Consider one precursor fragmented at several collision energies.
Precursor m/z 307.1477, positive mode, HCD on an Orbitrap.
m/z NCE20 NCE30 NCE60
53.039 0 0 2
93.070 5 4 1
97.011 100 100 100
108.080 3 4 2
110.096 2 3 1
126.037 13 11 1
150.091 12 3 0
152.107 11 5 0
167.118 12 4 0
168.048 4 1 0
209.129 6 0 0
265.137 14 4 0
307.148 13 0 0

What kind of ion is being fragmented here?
[M+H]+
Q: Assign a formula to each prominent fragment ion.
265.137 C14H21N2OS+; 167.118 C9H15N2O+; 152.107 C9H14NO+; 150.091 C9H12NO+; 126.037 C6H8NS+; 97.011 C5H5S+
Deduce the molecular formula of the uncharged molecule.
C16H22N2O2S
Deduced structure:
CC(=O)N1CCC2(CC1)CC2N(Cc1ccsc1)C(C)=O
